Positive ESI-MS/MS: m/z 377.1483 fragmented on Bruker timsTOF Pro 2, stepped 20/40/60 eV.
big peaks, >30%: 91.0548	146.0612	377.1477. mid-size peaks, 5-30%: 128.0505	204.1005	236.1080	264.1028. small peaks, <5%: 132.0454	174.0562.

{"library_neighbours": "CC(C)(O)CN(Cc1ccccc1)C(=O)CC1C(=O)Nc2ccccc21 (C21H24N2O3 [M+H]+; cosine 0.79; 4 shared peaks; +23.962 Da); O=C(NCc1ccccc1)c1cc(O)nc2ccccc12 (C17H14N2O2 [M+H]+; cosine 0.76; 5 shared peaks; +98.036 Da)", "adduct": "[M+H]+", "formula": "C20H19F3N2O2", "fragments": "264.1028 C17H14NO2+; 204.1005 C10H13F3N+; 174.0562 C10H8NO2+; 91.0548 C7H7+", "groups": "amide, lactam, benzene ring, trifluoromethyl", "smiles": "O=C1Nc2ccccc2C1CC(=O)N(CCC(F)(F)F)Cc1ccccc1"}
